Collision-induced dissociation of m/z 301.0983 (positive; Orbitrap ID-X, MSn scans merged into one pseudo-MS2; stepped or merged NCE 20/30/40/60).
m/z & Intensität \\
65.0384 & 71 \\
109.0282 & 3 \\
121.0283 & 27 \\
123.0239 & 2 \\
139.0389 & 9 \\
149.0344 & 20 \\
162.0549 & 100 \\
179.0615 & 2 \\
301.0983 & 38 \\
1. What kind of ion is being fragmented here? [M+H]+
2. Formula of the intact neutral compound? C16H13FN2O3
3. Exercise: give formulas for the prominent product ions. 162.0549 C9H8NO2+, 121.0283 C7H5O2+, 109.0282 C6H5O2+, 65.0384 C5H5+
4. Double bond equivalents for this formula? 11
5. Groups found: amide; benzene ring; aryl fluoride
6. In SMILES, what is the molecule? CC(=NNC(=O)c1cccc(F)c1)c1ccc2c(c1)OCO2
